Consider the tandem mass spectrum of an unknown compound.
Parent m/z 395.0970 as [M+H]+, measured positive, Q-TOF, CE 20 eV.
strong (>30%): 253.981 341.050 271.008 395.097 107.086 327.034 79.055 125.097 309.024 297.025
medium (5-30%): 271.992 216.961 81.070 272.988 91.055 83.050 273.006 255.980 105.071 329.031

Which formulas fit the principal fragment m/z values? 341.050 C14H18BrN2O3+; 327.034 C13H16BrN2O3+; 309.024 C13H14BrN2O2+; 271.008 C10H12BrN2O2+; 253.981 C10H9BrNO2+; 125.097 C8H13O+; 107.086 C8H11+; 79.055 C6H7+. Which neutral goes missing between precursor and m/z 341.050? C4H6. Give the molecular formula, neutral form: C18H23BrN2O3. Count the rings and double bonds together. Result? 8. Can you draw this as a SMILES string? O=C(NC1CCOC(C2CC2)C1)c1cc(Br)cnc1OCC1CC1.
